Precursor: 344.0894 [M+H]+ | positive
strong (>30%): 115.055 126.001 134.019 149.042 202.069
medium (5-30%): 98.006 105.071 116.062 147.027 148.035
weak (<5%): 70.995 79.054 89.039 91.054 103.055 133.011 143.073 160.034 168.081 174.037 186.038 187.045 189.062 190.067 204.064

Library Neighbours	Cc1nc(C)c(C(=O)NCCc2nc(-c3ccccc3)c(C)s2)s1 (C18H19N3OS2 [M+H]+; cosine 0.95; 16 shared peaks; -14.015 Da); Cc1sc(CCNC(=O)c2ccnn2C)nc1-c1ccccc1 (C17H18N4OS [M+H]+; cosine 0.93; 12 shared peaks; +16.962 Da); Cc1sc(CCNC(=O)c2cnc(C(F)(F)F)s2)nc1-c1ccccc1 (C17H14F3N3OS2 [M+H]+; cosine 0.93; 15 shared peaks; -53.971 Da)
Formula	C17H17N3OS2
Precursor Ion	C17H18N3OS2+
Smiles	Cc1ncsc1C(=O)NCCc1nc(-c2ccccc2)c(C)s1
Instrument	Bruker timsTOF Pro 2
Collision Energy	60 eV
Ccs	180.3
